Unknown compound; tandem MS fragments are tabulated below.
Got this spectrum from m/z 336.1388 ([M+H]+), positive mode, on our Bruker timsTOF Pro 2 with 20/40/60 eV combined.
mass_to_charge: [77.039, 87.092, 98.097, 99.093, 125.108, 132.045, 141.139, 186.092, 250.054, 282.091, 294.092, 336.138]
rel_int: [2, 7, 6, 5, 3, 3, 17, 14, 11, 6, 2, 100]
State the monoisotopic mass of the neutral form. 335.1304
Which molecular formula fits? C16H21N3O3S
What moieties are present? tertiary amine, sulfonamide, benzene ring, piperazine
Identify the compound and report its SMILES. O=S(=O)(Cc1noc2ccccc12)N1CCN(CC2CC2)CC1
